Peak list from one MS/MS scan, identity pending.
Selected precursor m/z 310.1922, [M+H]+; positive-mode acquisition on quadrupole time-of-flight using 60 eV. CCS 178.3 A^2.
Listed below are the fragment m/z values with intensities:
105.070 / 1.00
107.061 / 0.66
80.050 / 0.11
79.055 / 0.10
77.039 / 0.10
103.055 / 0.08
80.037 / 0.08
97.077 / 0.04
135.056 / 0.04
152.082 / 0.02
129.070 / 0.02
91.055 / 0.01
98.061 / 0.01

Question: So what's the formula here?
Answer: C19H23N3O
Question: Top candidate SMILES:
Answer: Cc1cccc(C2(NC(=O)C(C)c3cncnc3)CCCC2)c1
Question: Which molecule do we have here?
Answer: N-[1-(3-methylphenyl)cyclopentyl]-2-(pyrimidin-5-yl)propanamide
